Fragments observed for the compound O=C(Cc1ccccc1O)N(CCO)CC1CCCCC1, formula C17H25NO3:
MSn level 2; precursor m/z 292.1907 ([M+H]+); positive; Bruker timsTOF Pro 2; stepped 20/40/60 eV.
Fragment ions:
<peaks>
<peak mz="77.0387" intensity="24" annotation="C6H5+"/>
<peak mz="79.0541" intensity="12" annotation="C6H7+"/>
<peak mz="97.1011" intensity="10" annotation="C7H13+"/>
<peak mz="107.0493" intensity="87" annotation="C7H7O+"/>
<peak mz="140.1438" intensity="23" annotation="C9H18N+"/>
<peak mz="158.1545" intensity="100" annotation="C9H20NO+"/>
<peak mz="179.0703" intensity="8" annotation="C10H11O3+"/>
<peak mz="292.1912" intensity="58" annotation="C17H26NO3+"/>
</peaks>
Ion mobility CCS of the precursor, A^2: 170.7
